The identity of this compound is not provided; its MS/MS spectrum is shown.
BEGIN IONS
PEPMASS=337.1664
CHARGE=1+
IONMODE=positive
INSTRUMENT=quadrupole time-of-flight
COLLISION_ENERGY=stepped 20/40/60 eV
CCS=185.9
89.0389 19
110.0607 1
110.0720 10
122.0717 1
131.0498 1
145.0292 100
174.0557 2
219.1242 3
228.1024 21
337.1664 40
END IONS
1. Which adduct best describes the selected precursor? [M+H]+
2. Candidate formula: C19H20N4O2
3. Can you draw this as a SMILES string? CN(c1cccnn1)C1CCN(C(=O)c2cc3ccccc3o2)CC1
